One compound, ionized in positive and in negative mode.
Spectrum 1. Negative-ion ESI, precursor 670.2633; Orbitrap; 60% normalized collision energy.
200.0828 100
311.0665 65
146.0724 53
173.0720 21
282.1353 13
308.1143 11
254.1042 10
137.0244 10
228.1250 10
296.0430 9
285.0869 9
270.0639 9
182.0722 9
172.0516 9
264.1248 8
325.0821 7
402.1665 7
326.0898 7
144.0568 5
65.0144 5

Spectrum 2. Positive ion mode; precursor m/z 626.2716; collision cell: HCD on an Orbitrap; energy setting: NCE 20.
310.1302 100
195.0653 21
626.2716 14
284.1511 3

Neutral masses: 625.2651 from 670.2633 as [M+HCOO]-; 625.2643 from 626.2716 as [M+H]+.
formula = C33H35N7O6
fragments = from the [M+H]+ precursor, 310.1302 C16H16N5O2+; 195.0653 C10H11O4+
smiles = C=CC(=O)Nc1cc(Nc2ncc(C(=O)Nc3cc(NC(=O)c4cc(OC)c(OC)c(OC)c4)ccc3C)c(NC)n2)ccc1C
name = CHMFL-BMX-078
